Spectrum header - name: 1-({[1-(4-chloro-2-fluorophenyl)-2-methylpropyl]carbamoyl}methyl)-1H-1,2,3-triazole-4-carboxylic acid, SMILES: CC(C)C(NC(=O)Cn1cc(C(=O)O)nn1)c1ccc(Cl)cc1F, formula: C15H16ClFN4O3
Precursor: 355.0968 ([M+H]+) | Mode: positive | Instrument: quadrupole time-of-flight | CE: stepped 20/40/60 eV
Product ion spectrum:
strong (>30%): 143.006
medium (5-30%): 185.053 337.087 355.098 157.022
CCS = 189.8
